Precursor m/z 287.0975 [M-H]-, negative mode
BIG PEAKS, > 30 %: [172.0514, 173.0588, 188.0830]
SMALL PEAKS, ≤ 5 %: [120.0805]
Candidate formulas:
C14H16N4OS (+1.0 ppm), C10H21FO6S (+1.7 ppm), C9H20O10 (-3.0 ppm), C11H14F6N2 (-4.7 ppm), C11H14F2N4O3 (+4.8 ppm); 37 CHNOPSFCl formulas within 10 ppm
Molecular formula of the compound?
C14H16N4OS
Which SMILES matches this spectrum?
CN(C)c1ccc(C(=O)Nc2nnc(C3CC3)s2)cc1
Instrument:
Bruker timsTOF Pro 2
Collision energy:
40 eV
CCS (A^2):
176.3
